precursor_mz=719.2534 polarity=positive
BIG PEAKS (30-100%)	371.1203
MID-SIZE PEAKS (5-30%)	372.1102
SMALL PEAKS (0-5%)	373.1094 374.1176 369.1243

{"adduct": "[2M+Na]+", "neutral_mass": "348.1308", "formula": "C18H21FN2O2S", "instrument": "Bruker timsTOF Pro 2", "collision_energy": "20 eV", "ccs": "257.7"}
